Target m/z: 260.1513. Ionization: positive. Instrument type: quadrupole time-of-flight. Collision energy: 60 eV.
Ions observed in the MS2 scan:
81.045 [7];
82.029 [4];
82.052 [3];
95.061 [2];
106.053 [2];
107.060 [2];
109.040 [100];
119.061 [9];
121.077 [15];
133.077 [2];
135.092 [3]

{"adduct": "[M+H]+", "formula": "C13H17N5O", "rdbe": "8", "smiles": "Cn1cc(C(=O)NCC2CCc3nccn3C2)cn1", "name": "N-({5H,6H,7H,8H-imidazo[1,2-a]pyridin-6-yl}methyl)-1-methyl-1H-pyrazole-4-carboxamide"}
